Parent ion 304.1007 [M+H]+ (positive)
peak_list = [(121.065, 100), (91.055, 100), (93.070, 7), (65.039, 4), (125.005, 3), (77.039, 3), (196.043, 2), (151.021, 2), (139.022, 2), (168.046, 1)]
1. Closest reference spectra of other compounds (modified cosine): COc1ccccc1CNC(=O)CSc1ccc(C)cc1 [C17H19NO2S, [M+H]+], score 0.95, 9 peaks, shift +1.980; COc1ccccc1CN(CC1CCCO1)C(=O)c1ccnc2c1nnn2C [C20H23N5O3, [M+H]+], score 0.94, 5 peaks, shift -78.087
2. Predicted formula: C16H17NO3S
3. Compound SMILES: COc1ccccc1CNC(=O)CSc1ccc(O)cc1
4. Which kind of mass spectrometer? Bruker timsTOF Pro 2
5. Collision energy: 20/40/60 eV combined
6. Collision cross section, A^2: 166.7
